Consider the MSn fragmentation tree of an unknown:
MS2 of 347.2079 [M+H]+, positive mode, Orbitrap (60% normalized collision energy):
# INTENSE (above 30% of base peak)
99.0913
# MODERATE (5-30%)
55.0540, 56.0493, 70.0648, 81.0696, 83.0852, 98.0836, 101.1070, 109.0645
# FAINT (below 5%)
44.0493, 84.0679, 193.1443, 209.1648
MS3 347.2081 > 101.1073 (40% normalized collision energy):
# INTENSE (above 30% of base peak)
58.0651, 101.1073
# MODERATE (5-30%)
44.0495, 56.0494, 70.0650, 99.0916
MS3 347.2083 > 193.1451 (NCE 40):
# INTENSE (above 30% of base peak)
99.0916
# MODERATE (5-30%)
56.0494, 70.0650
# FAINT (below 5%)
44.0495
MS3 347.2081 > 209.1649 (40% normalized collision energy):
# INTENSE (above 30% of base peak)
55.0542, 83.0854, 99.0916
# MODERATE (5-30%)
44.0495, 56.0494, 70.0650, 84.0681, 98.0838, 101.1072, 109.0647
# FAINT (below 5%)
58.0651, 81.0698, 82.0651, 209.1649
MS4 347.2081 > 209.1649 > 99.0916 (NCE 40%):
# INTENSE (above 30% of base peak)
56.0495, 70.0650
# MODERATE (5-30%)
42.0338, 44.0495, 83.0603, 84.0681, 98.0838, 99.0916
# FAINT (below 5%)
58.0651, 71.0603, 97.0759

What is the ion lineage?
C18H27N4O3+ -(C13H14N2O3)-> C5H13N2+
C18H27N4O3+ -(C8H10O3)-> C10H17N4+
C18H27N4O3+ -(C6H6N2O2)-> C12H21N2O+ -(C7H10O)-> C5H11N2+
- Elemental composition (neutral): C18H26N4O3
- SMILES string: O=C(O)C(C(=O)N1CCN(CCc2cnccn2)CC1)C1CCCC1
